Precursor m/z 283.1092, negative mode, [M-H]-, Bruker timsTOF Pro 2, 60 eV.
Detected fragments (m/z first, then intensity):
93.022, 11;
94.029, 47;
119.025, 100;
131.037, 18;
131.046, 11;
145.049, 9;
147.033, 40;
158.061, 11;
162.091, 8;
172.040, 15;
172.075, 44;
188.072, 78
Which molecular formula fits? C16H16N2O3
Canonical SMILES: CC1(C)Cc2cccc(NC(=O)c3cc[nH]c(=O)c3)c2O1
So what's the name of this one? N-(2,2-dimethyl-2,3-dihydro-1-benzofuran-7-yl)-2-oxo-1,2-dihydropyridine-4-carboxamide
